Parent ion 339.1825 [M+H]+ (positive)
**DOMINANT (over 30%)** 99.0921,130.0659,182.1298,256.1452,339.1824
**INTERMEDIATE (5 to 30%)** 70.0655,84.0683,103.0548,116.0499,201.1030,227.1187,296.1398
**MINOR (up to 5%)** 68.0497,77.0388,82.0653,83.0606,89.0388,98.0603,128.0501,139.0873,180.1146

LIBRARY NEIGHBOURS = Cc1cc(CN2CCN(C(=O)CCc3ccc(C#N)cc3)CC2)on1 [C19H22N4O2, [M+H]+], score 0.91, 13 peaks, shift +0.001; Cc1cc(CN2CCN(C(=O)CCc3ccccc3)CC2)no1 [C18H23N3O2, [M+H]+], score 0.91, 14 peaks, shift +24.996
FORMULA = C19H22N4O2
FRAGMENTS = 256.1452 C15H18N3O+; 227.1187 C14H15N2O+; 201.1030 C12H13N2O+; 182.1298 C9H16N3O+; 130.0659 C9H8N+; 103.0548 C8H7+; 99.0921 C5H11N2+; 70.0655 C4H8N+
SMILES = Cc1cc(CN2CCN(C(=O)CCc3ccc(C#N)cc3)CC2)no1
INSTRUMENT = Bruker timsTOF Pro 2
COLLISION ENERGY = 20/40/60 eV combined
CCS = 178.3
